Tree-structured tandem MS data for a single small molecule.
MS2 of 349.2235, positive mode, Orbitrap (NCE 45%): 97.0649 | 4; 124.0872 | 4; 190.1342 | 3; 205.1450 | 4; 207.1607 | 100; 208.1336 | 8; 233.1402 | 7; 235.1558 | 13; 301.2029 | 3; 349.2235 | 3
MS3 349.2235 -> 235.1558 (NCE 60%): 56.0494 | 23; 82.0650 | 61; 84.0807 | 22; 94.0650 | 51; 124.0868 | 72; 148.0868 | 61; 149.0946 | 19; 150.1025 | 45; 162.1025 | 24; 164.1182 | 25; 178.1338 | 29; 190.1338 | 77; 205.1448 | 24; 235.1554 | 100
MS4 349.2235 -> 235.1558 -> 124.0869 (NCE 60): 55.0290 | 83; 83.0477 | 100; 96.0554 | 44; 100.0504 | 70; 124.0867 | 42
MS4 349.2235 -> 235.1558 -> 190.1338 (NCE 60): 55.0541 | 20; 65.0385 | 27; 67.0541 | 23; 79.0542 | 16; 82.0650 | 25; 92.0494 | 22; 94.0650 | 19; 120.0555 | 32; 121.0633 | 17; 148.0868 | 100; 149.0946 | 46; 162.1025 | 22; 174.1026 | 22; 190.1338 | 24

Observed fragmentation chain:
C18H29N4O3+ -(C6H10O2)-> C12H19N4O+ -(C6H9NO)-> C6H10N3+
C18H29N4O3+ -(C6H10O2)-> C12H19N4O+ -(CH3NO)-> C11H16N3+
1. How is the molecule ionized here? [M+H]+
2. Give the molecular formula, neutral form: C18H28N4O3
3. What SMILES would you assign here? O=C(C(O)C1CCOCC1)N1CCC(c2nnc3n2CCCC3)CC1
